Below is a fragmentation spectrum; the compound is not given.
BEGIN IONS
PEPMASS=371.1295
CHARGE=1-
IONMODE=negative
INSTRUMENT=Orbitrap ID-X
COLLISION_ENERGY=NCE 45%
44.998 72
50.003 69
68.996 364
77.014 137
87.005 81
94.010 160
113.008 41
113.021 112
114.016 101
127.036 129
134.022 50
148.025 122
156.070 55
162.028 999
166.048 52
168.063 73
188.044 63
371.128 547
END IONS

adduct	[M-H]-
formula	C17H17F5N4
groups	tertiary amine, aniline nitrogen, benzene ring, piperidine, trifluoromethyl, aryl fluoride
smiles	Fc1ccc(CN2CCC(Nc3ccc(C(F)(F)F)nn3)CC2)cc1F
